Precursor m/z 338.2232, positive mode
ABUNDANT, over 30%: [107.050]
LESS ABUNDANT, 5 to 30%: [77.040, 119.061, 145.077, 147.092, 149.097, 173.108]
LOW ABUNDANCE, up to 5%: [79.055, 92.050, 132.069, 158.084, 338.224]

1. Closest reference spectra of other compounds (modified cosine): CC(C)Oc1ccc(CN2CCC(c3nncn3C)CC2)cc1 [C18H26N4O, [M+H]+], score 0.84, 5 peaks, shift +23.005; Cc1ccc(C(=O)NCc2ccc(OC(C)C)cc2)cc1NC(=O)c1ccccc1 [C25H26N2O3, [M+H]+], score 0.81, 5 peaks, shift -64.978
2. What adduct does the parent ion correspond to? [M+H]+
3. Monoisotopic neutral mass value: 337.2154
4. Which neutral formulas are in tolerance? C21H27N3O (+1.5 ppm), C18H28FN3O2 (-1.9 ppm), C20H32ClNO (-3.9 ppm), C14H24FN9 (+6.1 ppm), C10H27N9O4 (-7.9 ppm); 17 CHNOPSFCl formulas within 10 ppm
5. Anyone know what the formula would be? C21H27N3O
6. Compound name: [1-(1-ethyl-1H-1,3-benzodiazol-2-yl)ethyl]({[4-(propan-2-yloxy)phenyl]methyl})amine
7. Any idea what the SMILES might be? CCn1c(C(C)NCc2ccc(OC(C)C)cc2)nc2ccccc21
8. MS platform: Bruker timsTOF Pro 2
9. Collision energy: 20/40/60 eV combined
10. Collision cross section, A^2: 177.9
